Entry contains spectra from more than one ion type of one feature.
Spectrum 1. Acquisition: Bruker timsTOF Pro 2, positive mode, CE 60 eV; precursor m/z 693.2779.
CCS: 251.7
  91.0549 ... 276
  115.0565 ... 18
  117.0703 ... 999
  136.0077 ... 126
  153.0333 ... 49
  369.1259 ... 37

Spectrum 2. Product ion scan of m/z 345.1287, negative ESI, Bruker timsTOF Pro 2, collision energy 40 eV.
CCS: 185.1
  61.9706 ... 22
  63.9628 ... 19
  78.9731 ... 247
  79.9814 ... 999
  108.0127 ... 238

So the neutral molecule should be 346.1353 from 693.2779 as [2M+H]+; 346.1360 from 345.1287 as [M-H]-.
formula: C18H22N2O3S
fragments: from the [M-H]- precursor, 108.0127 C2H6NO2S-, 79.9814 H2NO2S-, 78.9731 HNO2S-
smiles: CC(C(=O)NC(CCc1ccccc1)c1ccccc1)S(N)(=O)=O
